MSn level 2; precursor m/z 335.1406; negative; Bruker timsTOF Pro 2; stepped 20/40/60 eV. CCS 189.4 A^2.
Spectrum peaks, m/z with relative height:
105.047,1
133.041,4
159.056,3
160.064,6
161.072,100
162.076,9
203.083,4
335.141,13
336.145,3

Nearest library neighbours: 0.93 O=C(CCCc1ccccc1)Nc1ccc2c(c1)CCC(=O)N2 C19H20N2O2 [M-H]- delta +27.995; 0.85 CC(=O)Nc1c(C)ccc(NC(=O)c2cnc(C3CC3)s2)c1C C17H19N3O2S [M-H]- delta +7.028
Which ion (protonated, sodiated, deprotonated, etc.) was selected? [M-H]-
So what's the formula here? C20H20N2O3
Name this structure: 2-(3,4-dihydro-1H-2-benzopyran-1-yl)-N-(2-oxo-1,2,3,4-tetrahydroquinolin-6-yl)acetamide
Report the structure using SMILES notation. O=C(CC1OCCc2ccccc21)Nc1ccc2c(c1)CCC(=O)N2
